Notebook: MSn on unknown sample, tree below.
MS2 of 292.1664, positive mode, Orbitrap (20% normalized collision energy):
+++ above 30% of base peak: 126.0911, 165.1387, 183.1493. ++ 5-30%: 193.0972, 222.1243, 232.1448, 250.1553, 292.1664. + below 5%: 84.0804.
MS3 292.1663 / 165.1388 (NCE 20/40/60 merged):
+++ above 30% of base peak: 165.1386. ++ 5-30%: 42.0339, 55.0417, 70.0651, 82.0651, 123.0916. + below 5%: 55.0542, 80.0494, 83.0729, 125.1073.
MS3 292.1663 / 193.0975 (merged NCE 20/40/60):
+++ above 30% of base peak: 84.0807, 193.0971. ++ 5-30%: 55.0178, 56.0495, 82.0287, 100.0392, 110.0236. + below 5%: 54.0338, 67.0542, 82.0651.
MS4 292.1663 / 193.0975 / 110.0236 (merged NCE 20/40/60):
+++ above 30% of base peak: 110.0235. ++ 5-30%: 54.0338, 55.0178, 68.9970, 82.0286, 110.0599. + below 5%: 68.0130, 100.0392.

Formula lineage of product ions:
C15H22N3O3+, minus C5H5NO3 gives C10H17N2+
C15H22N3O3+, minus C5H9NO gives C10H13N2O2+, minus C5H9N gives C5H4NO2+
{"adduct": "[M+H]+", "formula": "C15H21N3O3", "smiles": "CC(=O)N(CC1CCCN1C(=O)Cc1ccon1)C1CC1"}
